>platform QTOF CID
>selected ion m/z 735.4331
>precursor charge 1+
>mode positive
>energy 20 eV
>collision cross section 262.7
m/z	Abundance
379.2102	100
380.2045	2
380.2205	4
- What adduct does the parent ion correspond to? [2M+Na]+
- So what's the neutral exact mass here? 356.2212
- Chemical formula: C20H28N4O2
